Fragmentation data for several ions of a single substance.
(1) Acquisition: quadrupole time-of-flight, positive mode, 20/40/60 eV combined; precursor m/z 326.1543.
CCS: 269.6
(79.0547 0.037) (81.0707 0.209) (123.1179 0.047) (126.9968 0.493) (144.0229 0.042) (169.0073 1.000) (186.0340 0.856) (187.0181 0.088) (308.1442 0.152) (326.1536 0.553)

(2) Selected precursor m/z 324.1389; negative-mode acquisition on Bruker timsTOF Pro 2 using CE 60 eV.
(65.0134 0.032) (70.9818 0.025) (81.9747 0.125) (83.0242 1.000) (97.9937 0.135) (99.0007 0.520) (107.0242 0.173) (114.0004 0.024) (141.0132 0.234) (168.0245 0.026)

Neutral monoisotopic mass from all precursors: 325.1470 from 326.1543 as [M+H]+, 325.1462 from 324.1389 as [M-H]-.
Neutral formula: C15H23N3O3S
Q: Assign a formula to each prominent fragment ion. from the [M-H]- precursor, 141.0132 C5H5N2OS-; 99.0007 C3H3N2S-; 81.9747 C3NS-
Compound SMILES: n1c(C(=O)NC(CCO)C2CCCCC2)csc1NC(C)=O
Chemical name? N-(1-cyclohexyl-3-hydroxypropyl)-2-acetamido-1,3-thiazole-4-carboxamide
